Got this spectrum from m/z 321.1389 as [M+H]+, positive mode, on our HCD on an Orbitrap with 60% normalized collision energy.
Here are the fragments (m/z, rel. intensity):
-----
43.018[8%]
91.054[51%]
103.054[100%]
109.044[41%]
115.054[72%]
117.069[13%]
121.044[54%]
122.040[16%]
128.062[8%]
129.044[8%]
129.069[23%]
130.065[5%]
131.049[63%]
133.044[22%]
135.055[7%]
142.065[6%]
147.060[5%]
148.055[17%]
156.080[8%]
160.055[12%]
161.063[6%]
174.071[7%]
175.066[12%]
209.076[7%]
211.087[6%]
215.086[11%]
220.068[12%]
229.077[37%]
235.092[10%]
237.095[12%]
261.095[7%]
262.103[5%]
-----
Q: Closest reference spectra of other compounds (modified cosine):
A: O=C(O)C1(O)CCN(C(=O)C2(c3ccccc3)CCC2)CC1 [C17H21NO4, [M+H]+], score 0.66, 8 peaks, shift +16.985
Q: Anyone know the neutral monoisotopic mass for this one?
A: 320.1325
Q: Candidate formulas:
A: C10H23F3N4S2 (0.0 ppm), C12H21FN4O3S (-0.7 ppm), C15H17F5N2 (+1.4 ppm), C20H17FN2O (-2.7 ppm), C9H22F2N4O4S (-4.2 ppm); 25 CHNOPSFCl formulas within 5 ppm
Q: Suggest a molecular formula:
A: C20H17FN2O
Q: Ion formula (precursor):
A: C20H18FN2O+
Q: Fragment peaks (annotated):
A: 121.044 C8H6F+, 115.054 C9H7+, 109.044 C7H6F+, 103.054 C8H7+, 91.054 C7H7+
Q: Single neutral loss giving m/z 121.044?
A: C12H12N2O
Q: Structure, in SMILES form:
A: Cc1noc2c1N=C(c1ccc(F)cc1)CC(c1ccccc1)C2
